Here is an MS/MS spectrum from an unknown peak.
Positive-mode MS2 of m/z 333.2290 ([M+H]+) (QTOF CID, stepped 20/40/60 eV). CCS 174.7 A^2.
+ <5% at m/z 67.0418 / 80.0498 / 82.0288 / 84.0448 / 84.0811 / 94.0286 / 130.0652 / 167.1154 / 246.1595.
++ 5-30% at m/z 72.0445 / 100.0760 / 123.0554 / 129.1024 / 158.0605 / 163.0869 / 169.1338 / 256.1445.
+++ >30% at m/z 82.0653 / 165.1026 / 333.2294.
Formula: C18H28N4O2. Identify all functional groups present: amide, tertiary amine, aniline nitrogen, pyridine, pyrrolidine. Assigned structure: CN(C)C(=O)CCN1CCC(Oc2cccnc2N2CCCC2)C1.
